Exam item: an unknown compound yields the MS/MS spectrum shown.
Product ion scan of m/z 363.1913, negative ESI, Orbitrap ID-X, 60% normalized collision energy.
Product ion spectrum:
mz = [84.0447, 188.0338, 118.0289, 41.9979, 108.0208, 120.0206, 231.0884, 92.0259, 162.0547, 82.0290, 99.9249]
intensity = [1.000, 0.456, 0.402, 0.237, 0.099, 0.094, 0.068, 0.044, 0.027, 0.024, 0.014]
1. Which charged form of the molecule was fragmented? [M-H]-
2. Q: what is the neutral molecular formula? C19H28N2O5
3. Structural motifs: ester; amide; methoxy; benzene ring
4. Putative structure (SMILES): COC(=O)CCCNC(=O)C(CC(C)C)NC(=O)c1ccc(OC)cc1
